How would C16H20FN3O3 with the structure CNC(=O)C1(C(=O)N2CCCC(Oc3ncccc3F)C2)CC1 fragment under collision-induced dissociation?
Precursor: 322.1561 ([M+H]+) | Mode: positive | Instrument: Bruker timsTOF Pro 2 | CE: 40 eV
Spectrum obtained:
| m/e | norm. int. | assignment |
| --- | --- | --- |
| 69.0335 | 12 | C4H5O+ |
| 82.0652 | 5 | C5H8N+ |
| 84.0808 | 53 | C5H10N+ |
| 97.0287 | 20 | C5H5O2+ |
| 110.0601 | 7 | C6H8NO+ |
| 126.0555 | 100 | C6H8NO2+ |
| 150.0920 | 2 |  |
| 155.0816 | 8 | C7H11N2O2+ |
| 178.0866 | 18 | C10H12NO2+ |
